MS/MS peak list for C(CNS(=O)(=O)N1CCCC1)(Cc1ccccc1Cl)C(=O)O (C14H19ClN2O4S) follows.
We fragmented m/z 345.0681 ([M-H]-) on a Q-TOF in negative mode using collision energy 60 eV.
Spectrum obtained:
77.9647(10) [NO2S-] 78.9727(37) 79.9567(100) [O3S-] 80.9646(34)
96.9590(3) [HO4S-] 107.9757(77) 149.0389(16) [C4H9N2O2S-]
